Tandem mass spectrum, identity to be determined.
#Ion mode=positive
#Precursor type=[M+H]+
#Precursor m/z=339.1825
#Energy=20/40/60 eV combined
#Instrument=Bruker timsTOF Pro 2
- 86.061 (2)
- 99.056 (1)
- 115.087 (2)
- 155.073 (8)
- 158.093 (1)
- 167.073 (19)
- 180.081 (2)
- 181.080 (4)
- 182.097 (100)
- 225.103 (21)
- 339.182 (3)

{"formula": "C19H22N4O2", "smiles": "CC(NC(=O)N1CCNC(=O)CC1)c1ccc(-c2cccnc2)cc1"}
